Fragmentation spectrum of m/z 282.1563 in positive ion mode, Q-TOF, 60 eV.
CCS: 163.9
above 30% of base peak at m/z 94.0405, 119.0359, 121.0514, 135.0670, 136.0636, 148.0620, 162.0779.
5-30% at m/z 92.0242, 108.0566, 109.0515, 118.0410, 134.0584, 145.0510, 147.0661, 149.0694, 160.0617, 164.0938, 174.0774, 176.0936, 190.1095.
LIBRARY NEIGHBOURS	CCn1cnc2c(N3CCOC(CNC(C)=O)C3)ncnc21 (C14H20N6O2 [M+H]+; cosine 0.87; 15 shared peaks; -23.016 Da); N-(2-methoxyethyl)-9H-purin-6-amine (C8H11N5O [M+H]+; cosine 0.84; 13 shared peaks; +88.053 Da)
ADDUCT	[M+H]+
NEUTRAL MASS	281.1488
FORMULA	C12H19N5O3
FRAGMENTS	162.0779 C7H8N5+; 160.0617 C7H6N5+; 148.0620 C6H6N5+; 136.0636 C5H6N5+; 135.0670 C6H7N4+; 121.0514 C5H5N4+; 119.0359 C5H3N4+; 118.0410 C6H4N3+
GROUPS	alcohol; imidazole; pyrimidine
SMILES	CCN(CCO)c1ncnc2c1ncn2CC(O)CO
NAME	3-{6-[ethyl(2-hydroxyethyl)amino]-9H-purin-9-yl}propane-1,2-diol
